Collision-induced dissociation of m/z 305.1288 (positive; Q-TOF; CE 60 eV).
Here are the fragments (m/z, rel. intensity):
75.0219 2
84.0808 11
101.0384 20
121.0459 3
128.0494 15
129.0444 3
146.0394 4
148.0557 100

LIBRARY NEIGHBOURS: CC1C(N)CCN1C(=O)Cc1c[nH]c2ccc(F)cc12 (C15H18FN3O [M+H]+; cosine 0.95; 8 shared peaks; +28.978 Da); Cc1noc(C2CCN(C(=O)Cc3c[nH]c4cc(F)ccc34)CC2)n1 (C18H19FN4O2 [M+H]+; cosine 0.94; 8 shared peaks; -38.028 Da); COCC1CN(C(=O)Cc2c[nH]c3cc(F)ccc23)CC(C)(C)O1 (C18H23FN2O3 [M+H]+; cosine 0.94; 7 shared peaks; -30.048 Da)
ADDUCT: [M+H]+
FORMULA: C16H17FN2O3
FRAGMENTS: 148.0557 C9H7FN+, 128.0494 C9H6N+, 101.0384 C8H5+
SMILES: CC1(C(=O)O)CCN(C(=O)Cc2c[nH]c3cc(F)ccc23)C1
NAME: 1-[2-(6-fluoro-1H-indol-3-yl)acetyl]-3-methylpyrrolidine-3-carboxylic acid
